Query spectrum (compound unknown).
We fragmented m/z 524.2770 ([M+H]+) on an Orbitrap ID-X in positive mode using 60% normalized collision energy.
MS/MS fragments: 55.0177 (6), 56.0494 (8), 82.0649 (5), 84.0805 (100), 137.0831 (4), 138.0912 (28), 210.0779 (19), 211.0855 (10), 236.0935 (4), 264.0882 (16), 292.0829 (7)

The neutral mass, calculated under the [M+H]+ assumption, is 524.2770 - 1.0073 = 523.2697 Da.
For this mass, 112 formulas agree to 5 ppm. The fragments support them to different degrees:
C30H33N7O2 +0.3 ppm, 100%
C26H38FN3O7 +0.7 ppm, 100%
C27H42FN3O2S2 -1.0 ppm, 100%
C30H41N3OS2 +1.2 ppm, 100%
C27H34FN7O3 -1.9 ppm, 100%
Candidate C30H33N7O2 preferred (+0.3 ppm, RDBE 18); candidates such as C26H38FN3O7 achieve the same coverage only with more heteroatom kinds.
Given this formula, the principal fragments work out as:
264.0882 C14H10N5O+, loss of C16H24N2O
210.0779 C11H8N5+, loss of C19H26N2O2
138.0912 C8H12NO+, loss of C22H22N6O
84.0805 C5H10N+, loss of C25H24N6O2; tetrahydropyridinium (piperidine type)
56.0494 C3H6N+, loss of C27H28N6O2
Answer: Discontinued See A191400; C30H33N7O2; C=CC(=O)N1CCCC(n2nc(-c3cccc(C(=O)Nc4ccc(C(C)C)c(C)c4)c3)c3c(N)ncnc32)C1
WARNING: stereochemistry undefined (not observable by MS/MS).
